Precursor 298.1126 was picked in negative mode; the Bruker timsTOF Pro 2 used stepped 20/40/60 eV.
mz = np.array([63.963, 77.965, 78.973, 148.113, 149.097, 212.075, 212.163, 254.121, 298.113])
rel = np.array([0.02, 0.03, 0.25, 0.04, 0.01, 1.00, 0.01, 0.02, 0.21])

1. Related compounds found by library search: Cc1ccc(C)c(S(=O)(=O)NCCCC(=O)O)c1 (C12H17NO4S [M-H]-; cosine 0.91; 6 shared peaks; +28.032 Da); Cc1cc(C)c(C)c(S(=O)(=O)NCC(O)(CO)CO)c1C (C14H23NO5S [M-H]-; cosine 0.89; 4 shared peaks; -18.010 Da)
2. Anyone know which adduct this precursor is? [M-H]-
3. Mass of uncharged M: 299.1191
4. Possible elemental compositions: C11H22FNO5S (-1.3 ppm), C12H15F2N5O2 (+1.7 ppm), C14H21NO4S (+2.5 ppm), C16H23Cl2N (-2.9 ppm), C15H22FNS2 (+7.0 ppm); 28 CHNOPSFCl formulas within 10 ppm
5. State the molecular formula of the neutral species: C14H21NO4S
6. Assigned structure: Cc1cc(C)c(C)c(S(=O)(=O)NCCCC(=O)O)c1C
